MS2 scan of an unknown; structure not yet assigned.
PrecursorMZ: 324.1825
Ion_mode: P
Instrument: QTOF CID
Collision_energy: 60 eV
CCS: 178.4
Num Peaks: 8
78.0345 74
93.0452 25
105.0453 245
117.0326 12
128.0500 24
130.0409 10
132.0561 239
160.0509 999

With [M+H]+ as the ion type, we get M = 324.1825 - 1.0073 = 323.1752.
A 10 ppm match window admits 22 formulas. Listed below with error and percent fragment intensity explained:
C15H22FN5O2 -1.6 ppm, 100%
C18H21N5O +1.9 ppm, 100%
C16H26N3O2P -3.2 ppm, 100%
C15H25N5OS -8.5 ppm, 100%
C15H31ClNO2P -8.9 ppm, 93%
Fragment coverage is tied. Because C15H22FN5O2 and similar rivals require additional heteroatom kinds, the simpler C18H21N5O is chosen (+1.9 ppm; RDBE 11).
Breaking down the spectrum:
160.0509 C8H6N3O+, loss of C10H16N2
132.0561 C7H6N3+, loss of C11H16N2O
Formula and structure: C18H21N5O; Cc1ccn2ncc(C(=O)Nc3ccccc3CCN(C)C)c2n1
